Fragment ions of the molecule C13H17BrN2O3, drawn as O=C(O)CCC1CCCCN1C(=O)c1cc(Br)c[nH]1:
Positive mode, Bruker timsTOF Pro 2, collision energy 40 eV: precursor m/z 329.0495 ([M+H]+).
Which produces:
140.1078: 100 / 158.1183: 39 / 171.9401: 31 /
143.9451: 6 / 123.0813: 4 / 122.0970: 4 /
81.0706: 3 / 95.0861: 3
CCS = 165.7
